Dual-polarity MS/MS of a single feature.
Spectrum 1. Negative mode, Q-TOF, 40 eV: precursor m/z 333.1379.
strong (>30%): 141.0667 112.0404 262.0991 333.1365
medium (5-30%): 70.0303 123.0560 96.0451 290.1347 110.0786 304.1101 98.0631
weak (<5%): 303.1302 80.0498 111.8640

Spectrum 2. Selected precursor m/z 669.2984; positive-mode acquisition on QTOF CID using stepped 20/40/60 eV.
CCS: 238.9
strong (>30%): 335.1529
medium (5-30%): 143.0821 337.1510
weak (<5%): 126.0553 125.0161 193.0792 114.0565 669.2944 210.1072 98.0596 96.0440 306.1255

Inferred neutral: 334.1452 from 333.1379 as [M-H]-; 334.1456 from 669.2984 as [2M+H]+
1. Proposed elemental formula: C18H23ClN2O2
2. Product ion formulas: from the [2M+H]+ precursor, 335.1529 C18H24ClN2O2+, 193.0792 C12H14Cl+, 143.0821 C6H11N2O2+, 126.0553 C6H8NO2+, 125.0161 C7H6Cl+
3. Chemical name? N-[3-(3-chlorophenyl)cyclohexyl]-6-oxopiperidine-3-carboxamide
4. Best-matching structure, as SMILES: O=C1CCC(C(=O)NC2CCCC(c3cccc(Cl)c3)C2)CN1
